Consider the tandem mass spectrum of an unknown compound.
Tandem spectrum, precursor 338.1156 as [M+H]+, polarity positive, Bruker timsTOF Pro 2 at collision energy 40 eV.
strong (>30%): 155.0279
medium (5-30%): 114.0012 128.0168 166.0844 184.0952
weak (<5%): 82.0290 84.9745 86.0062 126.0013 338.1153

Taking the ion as [M+H]+, the neutral mass is 338.1156 - 1.0073 = 337.1083 Da.
Candidates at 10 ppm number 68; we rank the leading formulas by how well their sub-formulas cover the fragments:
C9H20N7O3PS -0.8 ppm, 100%
C10H20ClN7O2S -1.3 ppm, 100%
C13H18F3N3O2S +3.4 ppm, 100%
C15H19N3O4S -3.9 ppm, 100%
C11H15N9O2S +4.1 ppm, 100%
Coverage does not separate C13H18F3N3O2S from C15H19N3O4S; the formula is C13H18F3N3O2S (+3.4 ppm, RDBE 5).
So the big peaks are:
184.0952 C7H13F3NO+, loss of C6H6N2OS
166.0844 C7H11F3N+, loss of C6H8N2O2S
155.0279 C6H7N2OS+, loss of C7H12F3NO
128.0168 C5H6NOS+, loss of C8H13F3N2O
Cleaved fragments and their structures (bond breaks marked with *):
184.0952 *N1CCC(CO)(C(F)(F)F)CC1
166.0844 *CC1(C(F)(F)F)CCN(*)CC1
155.0279 *C(=O)c1c(C)nsc1NC
128.0168 *C(=O)c1c(C)nsc1*
So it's CNc1snc(C)c1C(=O)N1CCC(CO)(C(F)(F)F)CC1, which fits C13H18F3N3O2S.
